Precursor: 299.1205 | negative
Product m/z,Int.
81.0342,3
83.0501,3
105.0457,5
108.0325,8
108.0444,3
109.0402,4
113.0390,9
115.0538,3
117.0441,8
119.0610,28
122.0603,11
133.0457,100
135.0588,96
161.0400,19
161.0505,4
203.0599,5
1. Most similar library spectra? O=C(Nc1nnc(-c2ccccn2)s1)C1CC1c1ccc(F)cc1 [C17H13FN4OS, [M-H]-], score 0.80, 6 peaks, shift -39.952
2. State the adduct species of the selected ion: [M-H]-
3. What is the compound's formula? C17H17FN2O2
4. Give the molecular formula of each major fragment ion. 133.0457 C9H6F-, 122.0603 C7H8NO-, 119.0610 C7H7N2-, 117.0441 C7H5N2-, 113.0390 C9H5-
5. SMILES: O=C(Nc1noc2c1CCCC2)C1CC1c1ccc(F)cc1
6. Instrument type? Bruker timsTOF Pro 2
7. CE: 60 eV
8. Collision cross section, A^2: 180.0
